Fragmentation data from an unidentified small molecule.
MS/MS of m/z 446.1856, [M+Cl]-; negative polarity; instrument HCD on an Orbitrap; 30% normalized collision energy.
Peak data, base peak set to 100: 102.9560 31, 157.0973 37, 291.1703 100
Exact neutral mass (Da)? 411.2158
Q: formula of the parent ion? C23H29ClN3O4-
Fragment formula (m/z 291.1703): C16H23N2O3-
Fragment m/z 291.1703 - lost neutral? C7H6ClNO
Predicted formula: C23H29N3O4
Functional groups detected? methoxy; urea; carbamate; benzene ring
What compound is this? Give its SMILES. COc1ccc(CCNC(=O)NC2CCCC(OC(=O)Nc3ccccc3)C2)cc1
